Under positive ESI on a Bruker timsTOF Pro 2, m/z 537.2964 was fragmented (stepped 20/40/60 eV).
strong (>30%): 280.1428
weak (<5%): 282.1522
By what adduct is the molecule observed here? [2M+Na]+
Monoisotopic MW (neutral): 257.1528
Which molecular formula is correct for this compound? C15H19N3O
Assign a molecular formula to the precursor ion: C30H38N6NaO2+
